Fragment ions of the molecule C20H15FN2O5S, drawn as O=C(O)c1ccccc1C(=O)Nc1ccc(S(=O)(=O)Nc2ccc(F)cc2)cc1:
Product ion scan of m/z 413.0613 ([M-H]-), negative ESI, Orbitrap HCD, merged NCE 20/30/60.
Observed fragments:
mass/charge         int  Annotation
-----------------------------------
     79.957           6        O3S-
     91.042           5      C6H5N-
    107.037          19
    109.033          23
    122.024          26
    155.004          17   C6H5NO2S-
    172.995          29
    195.068          41
    196.076           4   C13H10NO-
    211.063           8   C13H9NO2-
    259.030           4
    265.044         100
    369.070          29 C19H14FN2O3S-
    413.060           3 C20H14FN2O5S-
